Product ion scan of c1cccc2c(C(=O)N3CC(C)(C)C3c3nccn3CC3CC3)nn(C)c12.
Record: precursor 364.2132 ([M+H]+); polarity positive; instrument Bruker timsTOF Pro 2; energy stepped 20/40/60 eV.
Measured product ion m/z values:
STRONG (above 30% of base peak): 177.1392 [C11H17N2+]; 123.0923 [C7H11N2+]; 159.0558 [C9H7N2O+] | WEAK (below 5%): 135.0919 [C8H11N2+]; 104.0499 [C7H6N+]
CCS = 267.5
